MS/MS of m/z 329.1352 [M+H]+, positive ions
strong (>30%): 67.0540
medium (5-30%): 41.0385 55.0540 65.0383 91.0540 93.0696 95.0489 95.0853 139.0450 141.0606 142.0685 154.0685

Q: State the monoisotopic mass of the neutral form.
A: 328.1279
Q: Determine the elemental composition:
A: C15H24N2O2S2
Q: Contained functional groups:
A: sulfonamide, thiazole
Q: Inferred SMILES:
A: CC(C)c1nc(CCNS(=O)(=O)CC2CC3(CC3)C2)cs1
Q: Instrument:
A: Orbitrap ID-X
Q: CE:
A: 60% (normalized)
